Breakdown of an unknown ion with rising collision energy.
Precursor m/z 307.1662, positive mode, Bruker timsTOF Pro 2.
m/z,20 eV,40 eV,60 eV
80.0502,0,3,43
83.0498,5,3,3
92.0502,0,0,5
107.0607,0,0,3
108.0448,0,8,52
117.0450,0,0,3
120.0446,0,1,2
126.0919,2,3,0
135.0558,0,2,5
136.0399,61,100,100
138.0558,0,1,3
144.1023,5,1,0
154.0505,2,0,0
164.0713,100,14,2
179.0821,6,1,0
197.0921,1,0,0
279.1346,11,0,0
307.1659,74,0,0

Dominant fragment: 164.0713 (C9H10NO2+) at low energy, 136.0399 (C7H6NO2+) at high energy.
Q: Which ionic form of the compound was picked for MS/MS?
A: [M+H]+
Q: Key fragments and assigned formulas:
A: 279.1346 C14H19N2O4+, 164.0713 C9H10NO2+, 136.0399 C7H6NO2+, 108.0448 C6H6NO+, 80.0502 C5H6N+
Q: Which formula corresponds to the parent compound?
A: C16H22N2O4
Q: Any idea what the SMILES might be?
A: CCOc1nc(C)ccc1C(=O)N1CCOCC12CCOC2
Q: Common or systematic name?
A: 6-(2-ethoxy-6-methylpyridine-3-carbonyl)-2,9-dioxa-6-azaspiro[4.5]decane
